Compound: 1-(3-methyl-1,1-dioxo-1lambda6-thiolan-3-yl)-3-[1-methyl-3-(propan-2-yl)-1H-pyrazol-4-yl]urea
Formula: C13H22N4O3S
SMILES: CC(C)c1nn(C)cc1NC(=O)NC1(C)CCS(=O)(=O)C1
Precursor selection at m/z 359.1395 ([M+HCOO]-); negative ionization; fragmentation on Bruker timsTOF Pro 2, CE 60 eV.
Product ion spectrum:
78.9855 100;
63.9617 48;
131.0175 14;
123.0790 11;
148.0770 7;
148.0446 2
